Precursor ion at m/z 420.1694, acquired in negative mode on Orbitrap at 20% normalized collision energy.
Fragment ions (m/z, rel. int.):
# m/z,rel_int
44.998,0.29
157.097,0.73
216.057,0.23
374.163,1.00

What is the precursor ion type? [M+HCOO]-
Neutral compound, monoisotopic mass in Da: 375.1707
Q: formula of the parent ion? C19H23FN5O5-
Formula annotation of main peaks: 374.163 C18H21FN5O3-; 157.097 C7H13N2O2-
Formula: C18H22FN5O3
Record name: N-{[3-fluoro-4-(1H-imidazol-1-yl)phenyl]methyl}-4-(2-methoxyacetyl)piperazine-1-carboxamide
Proposed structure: COCC(=O)N1CCN(C(=O)NCc2ccc(-n3ccnc3)c(F)c2)CC1
